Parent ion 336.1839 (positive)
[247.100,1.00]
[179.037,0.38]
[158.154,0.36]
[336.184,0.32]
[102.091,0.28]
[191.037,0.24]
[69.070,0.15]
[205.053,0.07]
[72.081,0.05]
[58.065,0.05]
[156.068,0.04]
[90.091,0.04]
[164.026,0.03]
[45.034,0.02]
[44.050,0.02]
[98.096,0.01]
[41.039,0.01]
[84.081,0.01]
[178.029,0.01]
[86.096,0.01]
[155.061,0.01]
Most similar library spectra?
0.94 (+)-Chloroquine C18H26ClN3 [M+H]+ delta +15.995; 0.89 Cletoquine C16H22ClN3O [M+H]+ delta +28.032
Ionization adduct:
[M+H]+
If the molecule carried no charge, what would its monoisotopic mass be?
335.1764
Elemental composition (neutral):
C18H26ClN3O
Identify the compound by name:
Hydroxychloroquine
Output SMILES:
CCN(CCO)CCCC(C)Nc1ccnc2cc(Cl)ccc12
Instrument:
Orbitrap ID-X
Which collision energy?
stepped or merged NCE 20/30/60
